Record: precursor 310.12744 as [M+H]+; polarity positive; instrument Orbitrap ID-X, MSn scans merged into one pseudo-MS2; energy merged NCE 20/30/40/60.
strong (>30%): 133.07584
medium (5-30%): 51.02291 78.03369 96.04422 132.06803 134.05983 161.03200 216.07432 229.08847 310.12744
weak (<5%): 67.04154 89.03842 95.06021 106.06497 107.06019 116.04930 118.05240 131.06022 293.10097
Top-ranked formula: C14H14F3N5
Title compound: 2-methyl-N-[1-(pyridin-2-yl)azetidin-3-yl]-6-(trifluoromethyl)pyrimidin-4-amine
Resolved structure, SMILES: Cc1nc(NC2CN(c3ccccn3)C2)cc(C(F)(F)F)n1
